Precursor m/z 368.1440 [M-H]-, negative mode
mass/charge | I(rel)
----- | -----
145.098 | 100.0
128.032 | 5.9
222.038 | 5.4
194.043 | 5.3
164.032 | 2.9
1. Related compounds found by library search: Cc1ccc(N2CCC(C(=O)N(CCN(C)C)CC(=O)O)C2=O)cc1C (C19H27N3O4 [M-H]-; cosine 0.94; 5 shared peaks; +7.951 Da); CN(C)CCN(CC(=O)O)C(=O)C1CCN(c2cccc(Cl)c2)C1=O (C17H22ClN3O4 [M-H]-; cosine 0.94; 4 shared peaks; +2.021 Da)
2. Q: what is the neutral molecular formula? C17H21F2N3O4
3. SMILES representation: CN(C)CCN(CC(=O)O)C(=O)C1CCN(c2ccc(F)c(F)c2)C1=O
4. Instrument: Bruker timsTOF Pro 2
5. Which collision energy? 40 eV
6. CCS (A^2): 203.0
